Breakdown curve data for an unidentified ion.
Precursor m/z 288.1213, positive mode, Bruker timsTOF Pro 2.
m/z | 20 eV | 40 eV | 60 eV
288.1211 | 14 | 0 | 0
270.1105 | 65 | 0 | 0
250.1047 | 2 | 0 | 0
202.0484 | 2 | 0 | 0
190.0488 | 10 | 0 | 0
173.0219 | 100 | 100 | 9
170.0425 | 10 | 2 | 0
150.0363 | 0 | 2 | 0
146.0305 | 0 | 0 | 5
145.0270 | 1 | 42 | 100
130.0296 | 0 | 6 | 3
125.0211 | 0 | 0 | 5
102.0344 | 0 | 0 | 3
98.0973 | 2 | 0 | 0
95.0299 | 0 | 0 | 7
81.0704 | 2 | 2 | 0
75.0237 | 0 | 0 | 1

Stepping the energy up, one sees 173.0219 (C8H4F3O+) lose its lead to 145.0270 (C7H4F3+).
Question: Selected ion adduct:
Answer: [M+H]+
Question: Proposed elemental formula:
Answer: C14H16F3NO2
Question: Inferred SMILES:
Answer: O=C(NC1CCCCC1O)c1ccccc1C(F)(F)F
